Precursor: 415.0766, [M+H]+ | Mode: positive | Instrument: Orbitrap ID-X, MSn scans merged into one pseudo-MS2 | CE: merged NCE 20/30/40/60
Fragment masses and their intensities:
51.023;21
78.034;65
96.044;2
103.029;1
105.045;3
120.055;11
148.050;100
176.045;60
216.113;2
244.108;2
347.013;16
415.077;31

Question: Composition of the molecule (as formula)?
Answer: C19H19BrN4O2
Question: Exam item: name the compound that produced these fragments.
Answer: N-(4-BROMOPHENYL)-2-{3-CYCLOPENTYL-2-OXO-1H,2H,3H-IMIDAZO[4,5-B]PYRIDIN-1-YL}ACETAMIDE
Question: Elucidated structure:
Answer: O=C(Cn1c(=O)n(C2CCCC2)c2ncccc21)Nc1ccc(Br)cc1
